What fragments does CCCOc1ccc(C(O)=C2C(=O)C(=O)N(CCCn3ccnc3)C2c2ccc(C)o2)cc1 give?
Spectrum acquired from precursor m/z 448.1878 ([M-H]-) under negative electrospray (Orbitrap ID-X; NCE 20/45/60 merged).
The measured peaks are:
- Major: 448.186 / 226.062 / 225.054 / 269.116 / 183.044
- Moderate: 93.034 / 133.028 / 132.021 / 106.041 / 197.059 / 211.038 / 121.028
